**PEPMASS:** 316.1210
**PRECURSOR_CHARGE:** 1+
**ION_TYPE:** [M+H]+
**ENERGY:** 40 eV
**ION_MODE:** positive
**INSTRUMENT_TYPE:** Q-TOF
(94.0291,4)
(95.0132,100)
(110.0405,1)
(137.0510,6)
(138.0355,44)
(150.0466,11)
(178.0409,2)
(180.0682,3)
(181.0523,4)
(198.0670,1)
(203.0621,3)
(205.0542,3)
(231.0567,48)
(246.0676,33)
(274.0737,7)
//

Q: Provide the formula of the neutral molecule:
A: C15H14FN5O2
Q: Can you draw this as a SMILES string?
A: CC(C)n1nnnc1-c1ccc(NC(=O)c2ccoc2)cc1F
